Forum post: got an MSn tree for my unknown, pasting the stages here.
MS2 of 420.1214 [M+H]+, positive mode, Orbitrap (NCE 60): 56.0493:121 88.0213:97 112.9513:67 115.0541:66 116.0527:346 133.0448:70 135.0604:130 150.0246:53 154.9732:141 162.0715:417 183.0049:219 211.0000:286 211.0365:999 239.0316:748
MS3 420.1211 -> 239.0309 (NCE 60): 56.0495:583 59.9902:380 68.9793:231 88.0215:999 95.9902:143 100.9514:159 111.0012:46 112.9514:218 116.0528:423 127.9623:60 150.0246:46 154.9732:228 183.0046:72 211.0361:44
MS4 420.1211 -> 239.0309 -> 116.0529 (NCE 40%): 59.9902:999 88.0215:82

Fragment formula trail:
C20H23FN3O2S2+ -(C10H12FNO)-> C10H11N2OS2+
Question: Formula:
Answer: C20H22FN3O2S2
Question: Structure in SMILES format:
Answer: N1(C(=O)c2cc3sc(N(CC)CC)nc3s2)CCC(O)(c2ccc(F)cc2)C1
